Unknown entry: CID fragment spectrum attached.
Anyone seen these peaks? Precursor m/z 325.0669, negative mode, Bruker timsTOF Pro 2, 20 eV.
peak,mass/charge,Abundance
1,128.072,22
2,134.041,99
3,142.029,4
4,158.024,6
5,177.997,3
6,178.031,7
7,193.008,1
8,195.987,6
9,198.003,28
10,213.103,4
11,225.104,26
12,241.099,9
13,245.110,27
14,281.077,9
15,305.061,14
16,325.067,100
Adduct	[M-H]-
Formula	C14H15FN2O4S
Smiles	CC1(C(=O)O)CCCN1S(=O)(=O)Cc1cc(C#N)ccc1F
